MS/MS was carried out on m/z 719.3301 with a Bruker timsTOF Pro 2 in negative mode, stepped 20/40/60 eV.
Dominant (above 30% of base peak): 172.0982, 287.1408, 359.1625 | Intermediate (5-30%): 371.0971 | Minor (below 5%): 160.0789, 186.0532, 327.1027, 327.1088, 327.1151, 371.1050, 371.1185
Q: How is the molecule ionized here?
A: [2M-H]-
Q: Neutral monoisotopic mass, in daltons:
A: 360.1685
Q: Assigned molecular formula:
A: C19H24N2O5
Q: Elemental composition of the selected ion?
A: C38H47N4O10-
Q: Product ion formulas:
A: 359.1625 C19H23N2O5-, 287.1408 C16H19N2O3-, 172.0982 C8H14NO3-
Q: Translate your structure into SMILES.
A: CN1C(=O)CC(C(=O)N(CCC(=O)O)C2CCOCC2)c2ccccc21
